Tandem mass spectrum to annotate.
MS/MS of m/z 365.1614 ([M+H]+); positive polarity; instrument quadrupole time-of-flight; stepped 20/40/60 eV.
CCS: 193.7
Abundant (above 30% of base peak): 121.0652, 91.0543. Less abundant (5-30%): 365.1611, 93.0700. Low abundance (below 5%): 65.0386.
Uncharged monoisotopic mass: 364.1535
Assign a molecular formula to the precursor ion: C20H21N4O3+
Fragment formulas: 121.0652 C8H9O+, 93.0700 C7H9+, 91.0543 C7H7+
Propose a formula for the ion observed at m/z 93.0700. C7H9+
What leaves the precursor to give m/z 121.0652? C12H12N4O2
Substructure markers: 91.0543 = benzyl/tropylium
What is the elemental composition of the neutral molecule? C20H20N4O3
rdbe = 13
Which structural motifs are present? amide, lactam, methoxy, benzene ring, piperazine, imidazole
SMILES: O=C(c1ccc2c(c1)ncn2Cc1ccccc1OC)N1CCNC(=O)C1
